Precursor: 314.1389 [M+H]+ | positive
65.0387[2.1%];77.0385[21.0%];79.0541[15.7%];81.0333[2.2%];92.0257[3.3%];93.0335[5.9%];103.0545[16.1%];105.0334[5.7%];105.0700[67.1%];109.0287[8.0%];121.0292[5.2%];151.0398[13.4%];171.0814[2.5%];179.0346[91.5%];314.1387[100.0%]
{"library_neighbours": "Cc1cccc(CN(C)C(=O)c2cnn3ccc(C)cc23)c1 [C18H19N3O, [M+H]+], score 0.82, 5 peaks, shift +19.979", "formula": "C18H19NO4", "precursor_ion": "C18H20NO4+", "fragments": "179.0346 C9H7O4+; 105.0700 C8H9+; 103.0545 C8H7+; 79.0541 C6H7+; 77.0385 C6H5+", "rdbe": "10", "smiles": "CN(CCc1ccccc1)C(=O)c1cccc(OCC(=O)O)c1", "instrument": "Bruker timsTOF Pro 2", "collision_energy": "stepped 20/40/60 eV", "ccs": "169.7"}
